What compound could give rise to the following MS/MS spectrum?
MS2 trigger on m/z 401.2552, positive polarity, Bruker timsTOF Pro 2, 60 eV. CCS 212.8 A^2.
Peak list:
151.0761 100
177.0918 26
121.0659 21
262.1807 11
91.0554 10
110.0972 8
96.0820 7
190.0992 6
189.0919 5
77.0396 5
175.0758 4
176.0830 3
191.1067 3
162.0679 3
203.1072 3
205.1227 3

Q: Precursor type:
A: [M+H]+
Q: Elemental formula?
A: C22H32N4O3
Q: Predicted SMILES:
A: COc1cc(CCC2CCN(CC(=O)Nc3cc(C)nn3C)CC2)cc(OC)c1
